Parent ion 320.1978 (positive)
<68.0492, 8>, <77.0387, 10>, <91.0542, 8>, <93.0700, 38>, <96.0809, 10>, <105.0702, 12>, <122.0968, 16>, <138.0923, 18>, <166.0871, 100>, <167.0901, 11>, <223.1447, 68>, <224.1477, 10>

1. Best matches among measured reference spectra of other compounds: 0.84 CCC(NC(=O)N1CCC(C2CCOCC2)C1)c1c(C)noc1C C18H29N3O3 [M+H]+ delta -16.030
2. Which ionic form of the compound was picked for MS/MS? [M+H]+
3. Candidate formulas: C15H30NO4P (-2.3 ppm), C17H25N3O3 (+2.9 ppm), C15H27F2N3S (+3.6 ppm), C12H23F2N7O (-8.4 ppm); 17 CHNOPSFCl formulas within 10 ppm
4. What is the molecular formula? C17H25N3O3
5. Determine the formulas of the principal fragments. 223.1447 C12H19N2O2+; 166.0871 C9H12NO2+; 93.0700 C7H9+
6. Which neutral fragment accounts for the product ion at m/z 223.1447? C5H7NO
7. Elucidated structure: CCC(NC(=O)N1CC2CC3CC2C1C3O)c1c(C)noc1C
8. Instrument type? Bruker timsTOF Pro 2
9. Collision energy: stepped 20/40/60 eV
10. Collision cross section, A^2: 174.4
